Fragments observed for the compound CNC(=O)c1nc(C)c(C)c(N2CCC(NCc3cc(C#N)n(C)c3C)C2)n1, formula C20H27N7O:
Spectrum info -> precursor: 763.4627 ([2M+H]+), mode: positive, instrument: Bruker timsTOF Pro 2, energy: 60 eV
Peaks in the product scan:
tall: 133.0769 [C8H9N2+] / 250.1667 [C12H20N5O+] | medium: 248.1479 | short: 251.1609 / 382.2314 [C20H28N7O+]
CCS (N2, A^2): 273.2
